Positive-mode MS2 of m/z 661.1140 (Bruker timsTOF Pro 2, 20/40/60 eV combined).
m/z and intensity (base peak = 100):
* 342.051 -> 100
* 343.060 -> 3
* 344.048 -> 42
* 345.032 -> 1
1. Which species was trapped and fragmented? [2M+Na]+
2. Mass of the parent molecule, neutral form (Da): 319.0611
3. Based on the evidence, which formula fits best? C16H14ClNO4
